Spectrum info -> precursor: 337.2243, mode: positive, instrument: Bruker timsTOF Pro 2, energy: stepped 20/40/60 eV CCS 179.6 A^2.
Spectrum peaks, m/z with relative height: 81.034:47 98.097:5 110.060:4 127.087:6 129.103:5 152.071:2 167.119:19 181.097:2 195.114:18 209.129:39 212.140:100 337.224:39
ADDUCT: [M+H]+
PRECURSOR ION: C17H29N4O3+
FORMULA: C17H28N4O3
RDBE: 6
SMILES: CCN(Cc1ccoc1)C(=O)NCCCN1CCCC(C(N)=O)C1
